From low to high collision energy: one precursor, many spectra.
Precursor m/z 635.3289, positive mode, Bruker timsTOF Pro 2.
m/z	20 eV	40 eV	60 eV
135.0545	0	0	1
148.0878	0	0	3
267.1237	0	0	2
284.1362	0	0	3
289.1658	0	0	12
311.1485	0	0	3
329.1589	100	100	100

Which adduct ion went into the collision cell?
[2M+Na]+
Q: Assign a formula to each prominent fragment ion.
329.1589 C15H22N4NaO3+, 289.1658 C15H21N4O2+
Composition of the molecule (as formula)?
C15H22N4O3
Structural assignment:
C1CC1n1cc(C(=O)N2CCCC2(COC)C(=O)NC)cn1
